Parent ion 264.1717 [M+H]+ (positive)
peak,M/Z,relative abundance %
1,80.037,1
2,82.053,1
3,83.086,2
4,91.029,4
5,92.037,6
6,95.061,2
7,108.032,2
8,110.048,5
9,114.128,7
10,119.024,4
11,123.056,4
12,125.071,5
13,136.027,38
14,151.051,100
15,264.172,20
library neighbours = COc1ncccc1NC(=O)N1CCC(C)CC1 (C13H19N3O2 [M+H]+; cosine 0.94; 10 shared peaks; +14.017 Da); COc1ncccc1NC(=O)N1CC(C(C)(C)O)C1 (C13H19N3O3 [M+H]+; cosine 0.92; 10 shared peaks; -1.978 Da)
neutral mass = 263.1634
formula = C14H21N3O2
fragments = 151.051 C7H7N2O2+, 136.027 C6H4N2O2+, 125.071 C6H9N2O+, 123.056 C6H7N2O+, 114.128 C7H16N+, 110.048 C5H6N2O+, 92.037 C5H4N2+, 91.029 C5H3N2+
groups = methoxy; urea; pyridine
smiles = COc1ncccc1NC(=O)N(C)C(C)C1(C)CC1
instrument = Bruker timsTOF Pro 2
collision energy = 20/40/60 eV combined
ccs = 238.7
